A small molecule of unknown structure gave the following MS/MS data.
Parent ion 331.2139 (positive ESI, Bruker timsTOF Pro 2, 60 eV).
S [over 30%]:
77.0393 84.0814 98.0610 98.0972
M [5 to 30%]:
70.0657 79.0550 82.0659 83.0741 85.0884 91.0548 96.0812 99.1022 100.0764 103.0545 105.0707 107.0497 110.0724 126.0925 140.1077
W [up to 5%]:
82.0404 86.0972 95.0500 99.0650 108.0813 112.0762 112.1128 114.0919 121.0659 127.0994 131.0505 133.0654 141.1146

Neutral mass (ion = [M+H]+): 331.2139 - 1.0073 = 330.2066 Da.
19 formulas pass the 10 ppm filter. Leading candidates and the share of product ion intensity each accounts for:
C15H27FN4O3 -0.3 ppm, 95%
C18H26N4O2 +3.2 ppm, 98%
C11H23FN10O +7.8 ppm, 97%
Since C18H26N4O2 explains more fragment intensity than any rival, it was chosen (+3.2 ppm, RDBE 8).
Reading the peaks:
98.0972 C6H12N+, loss of C12H15N3O2
98.0610 C5H8NO+, loss of C13H19N3O
91.0548 C7H7+, loss of C11H20N4O2
84.0814 C5H10N+, loss of C13H17N3O2
77.0393 C6H5+, loss of C12H22N4O2; phenyl
Cleaved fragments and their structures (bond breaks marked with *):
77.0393 *c1ccccc1
ID: CCn1ncnc1CN1CC(COc2ccccc2)OC(C)(C)C1  FORMULA: C18H26N4O2
